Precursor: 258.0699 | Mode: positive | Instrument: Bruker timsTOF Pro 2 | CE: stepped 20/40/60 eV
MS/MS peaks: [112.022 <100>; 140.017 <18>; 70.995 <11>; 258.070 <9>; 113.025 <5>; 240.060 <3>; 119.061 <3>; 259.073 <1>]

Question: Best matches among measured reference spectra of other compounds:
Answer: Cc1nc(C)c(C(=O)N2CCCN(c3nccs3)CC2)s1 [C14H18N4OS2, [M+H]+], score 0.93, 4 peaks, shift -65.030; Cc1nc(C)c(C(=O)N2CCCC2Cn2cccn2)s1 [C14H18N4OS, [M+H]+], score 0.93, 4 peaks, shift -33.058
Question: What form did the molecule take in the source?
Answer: [M+H]+
Question: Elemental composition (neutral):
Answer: C13H11N3OS
Question: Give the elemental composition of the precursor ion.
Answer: C13H12N3OS+
Question: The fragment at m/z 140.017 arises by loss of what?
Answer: C7H6N2
Question: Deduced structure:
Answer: c1cc(NC(=O)Cc2csc(C)n2)ccc1C#N
